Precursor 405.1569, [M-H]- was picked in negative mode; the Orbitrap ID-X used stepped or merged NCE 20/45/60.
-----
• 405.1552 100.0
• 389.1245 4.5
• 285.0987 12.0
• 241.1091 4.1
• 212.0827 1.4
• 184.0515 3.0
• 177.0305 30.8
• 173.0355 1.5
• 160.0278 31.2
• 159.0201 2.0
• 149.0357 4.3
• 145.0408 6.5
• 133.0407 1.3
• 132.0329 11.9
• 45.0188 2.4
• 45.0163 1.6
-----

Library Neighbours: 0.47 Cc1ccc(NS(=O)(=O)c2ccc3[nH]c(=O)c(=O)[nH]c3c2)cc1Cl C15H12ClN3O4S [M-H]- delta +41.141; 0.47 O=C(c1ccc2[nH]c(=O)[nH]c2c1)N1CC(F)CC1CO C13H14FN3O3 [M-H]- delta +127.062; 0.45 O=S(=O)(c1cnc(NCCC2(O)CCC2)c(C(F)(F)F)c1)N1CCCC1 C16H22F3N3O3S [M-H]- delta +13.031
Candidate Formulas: C22H22N4O4 (+0.2 ppm), C18H30O8S (-4.8 ppm), C15H33ClFN2O3PS (+4.9 ppm); 73 CHNOPSFCl formulas within 5 ppm
Formula: C22H22N4O4
Smiles: COc1ccnc2[nH]cc(C(=O)C(=O)N3CCN(C(=O)c4ccccc4)CC3C)c12
